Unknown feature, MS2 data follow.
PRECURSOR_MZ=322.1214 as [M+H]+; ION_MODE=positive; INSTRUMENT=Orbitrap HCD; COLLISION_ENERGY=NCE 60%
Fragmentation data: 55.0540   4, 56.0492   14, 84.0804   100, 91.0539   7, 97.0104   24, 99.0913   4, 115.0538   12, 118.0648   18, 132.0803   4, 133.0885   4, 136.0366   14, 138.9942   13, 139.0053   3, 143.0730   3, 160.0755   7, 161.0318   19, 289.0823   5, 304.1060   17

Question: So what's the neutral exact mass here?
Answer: 321.1147
Question: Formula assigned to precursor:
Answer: C15H20N3O3S+
Question: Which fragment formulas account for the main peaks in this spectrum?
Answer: 99.0913 C5H11N2+, 97.0104 C5H5S+, 84.0804 C5H10N+, 56.0492 C3H6N+, 55.0540 C4H7+
Question: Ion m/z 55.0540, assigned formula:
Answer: C4H7+
Question: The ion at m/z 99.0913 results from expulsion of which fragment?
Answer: C10H9NO3S
Question: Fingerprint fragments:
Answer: 84.0804 = tetrahydropyridinium (piperidine type)
Question: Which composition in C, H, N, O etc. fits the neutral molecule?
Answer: C15H19N3O3S
Question: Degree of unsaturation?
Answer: 8
Question: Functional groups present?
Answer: amide; piperidine; thiophene
Question: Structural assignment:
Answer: Cc1noc(COC2CCCN(C(=O)Cc3ccsc3)C2)n1
